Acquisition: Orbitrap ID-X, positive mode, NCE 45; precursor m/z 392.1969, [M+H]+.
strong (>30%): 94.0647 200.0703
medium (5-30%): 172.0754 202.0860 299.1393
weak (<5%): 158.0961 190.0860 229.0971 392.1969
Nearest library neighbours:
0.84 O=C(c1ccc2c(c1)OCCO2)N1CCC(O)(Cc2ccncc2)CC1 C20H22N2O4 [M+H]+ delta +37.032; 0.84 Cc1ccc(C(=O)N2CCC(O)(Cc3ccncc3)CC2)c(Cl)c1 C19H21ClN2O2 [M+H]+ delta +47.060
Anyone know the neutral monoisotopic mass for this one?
391.1896
Which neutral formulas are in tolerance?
C23H25N3O3 (+0.1 ppm), C20H32ClF2NS (-4.0 ppm), C22H30ClNO3 (-4.6 ppm); 38 CHNOPSFCl formulas within 5 ppm
Which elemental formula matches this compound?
C23H25N3O3
Fragment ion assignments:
299.1393 C17H19N2O3+; 202.0860 C12H12NO2+; 200.0703 C12H10NO2+; 172.0754 C11H10NO+; 94.0647 C6H8N+
SMILES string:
COc1ccc2cc(C(=O)N3CCC(O)(Cc4ccncc4)CC3)c(C)nc2c1
